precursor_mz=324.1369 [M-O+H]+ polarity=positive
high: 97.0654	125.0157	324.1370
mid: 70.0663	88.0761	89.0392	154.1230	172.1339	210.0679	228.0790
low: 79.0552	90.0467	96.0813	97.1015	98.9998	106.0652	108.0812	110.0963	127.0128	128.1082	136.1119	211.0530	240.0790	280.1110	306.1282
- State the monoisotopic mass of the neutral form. 339.1237
- Based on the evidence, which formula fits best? C17H22ClNO4
- Substructures: carboxylic acid, amide, benzene ring, aryl chloride
- Structure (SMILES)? N(C(=O)C1CC(C)C(C(=O)O)O1)C(c1ccc(Cl)cc1)C(C)C
- Instrument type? Bruker timsTOF Pro 2
- Collision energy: 20/40/60 eV combined
- Collision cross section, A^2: 174.2
